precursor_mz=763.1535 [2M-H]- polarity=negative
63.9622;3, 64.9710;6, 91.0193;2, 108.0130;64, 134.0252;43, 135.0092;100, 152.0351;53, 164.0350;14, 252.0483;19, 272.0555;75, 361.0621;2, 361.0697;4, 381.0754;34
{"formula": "C14H17F3N2O5S", "smiles": "CN(C)S(=O)(=O)C1CN(C(=O)c2c(O)cccc2O)CC1C(F)(F)F", "instrument": "Bruker timsTOF Pro 2", "collision_energy": "60 eV", "ccs": "243.2"}
